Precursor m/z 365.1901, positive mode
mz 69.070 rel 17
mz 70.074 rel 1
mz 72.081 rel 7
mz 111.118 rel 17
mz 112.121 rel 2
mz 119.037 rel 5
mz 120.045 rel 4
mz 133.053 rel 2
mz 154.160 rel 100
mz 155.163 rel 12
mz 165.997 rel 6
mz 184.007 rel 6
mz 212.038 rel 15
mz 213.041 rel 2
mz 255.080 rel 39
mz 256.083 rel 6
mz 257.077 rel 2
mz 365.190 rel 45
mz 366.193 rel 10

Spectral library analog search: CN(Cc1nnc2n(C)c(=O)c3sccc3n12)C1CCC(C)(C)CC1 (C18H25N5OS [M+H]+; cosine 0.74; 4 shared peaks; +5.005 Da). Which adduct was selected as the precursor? [M+H]+. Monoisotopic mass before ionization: 364.1821. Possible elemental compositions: C19H28N2O3S (+2.1 ppm), C24H25FO2 (-2.8 ppm), C14H28F4N2O2S (+5.7 ppm), C9H23F3N8O4 (+9.3 ppm), C15H24N8OS (+9.5 ppm); 58 CHNOPSFCl formulas within 10 ppm. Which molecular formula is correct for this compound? C19H28N2O3S. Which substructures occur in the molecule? sulfone, tertiary amine, benzene ring. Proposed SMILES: CCS(=O)(=O)c1ccc2oc(CN(C)C(C)C3CCCCC3)nc2c1. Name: (1-cyclohexylethyl)({[5-(ethanesulfonyl)-1,3-benzoxazol-2-yl]methyl})methylamine. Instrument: Bruker timsTOF Pro 2. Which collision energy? stepped 20/40/60 eV. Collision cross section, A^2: 197.2.
